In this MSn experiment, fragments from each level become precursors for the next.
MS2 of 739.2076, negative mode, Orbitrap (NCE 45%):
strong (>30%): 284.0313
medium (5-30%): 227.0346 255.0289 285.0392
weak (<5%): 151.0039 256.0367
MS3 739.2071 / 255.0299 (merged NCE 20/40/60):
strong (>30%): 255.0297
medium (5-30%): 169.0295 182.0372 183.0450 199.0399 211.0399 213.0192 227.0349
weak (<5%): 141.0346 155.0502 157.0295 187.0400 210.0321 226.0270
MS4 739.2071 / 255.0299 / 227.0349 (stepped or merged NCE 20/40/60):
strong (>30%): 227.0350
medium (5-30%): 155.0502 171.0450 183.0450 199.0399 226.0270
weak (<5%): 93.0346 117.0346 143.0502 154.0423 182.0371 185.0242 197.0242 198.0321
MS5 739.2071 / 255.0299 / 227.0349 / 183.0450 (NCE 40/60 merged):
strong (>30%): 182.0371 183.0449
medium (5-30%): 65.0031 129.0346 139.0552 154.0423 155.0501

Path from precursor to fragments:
C33H39O19-, minus C19H32O14 gives C14H7O5-, minus CO gives C13H7O4-, minus CO2 gives C12H7O2-
Adduct	[M-H]-
Formula	C33H40O19
Np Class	Shikimates and Phenylpropanoids > Flavonoids > Flavonols
Smiles	CC1OC(OCC2OC(Oc3c(-c4ccc(O)cc4)oc4cc(O)cc(O)c4c3=O)C(OC3OC(C)C(O)C(O)C3O)C(O)C2O)C(O)C(O)C1O
Name	Clitorin
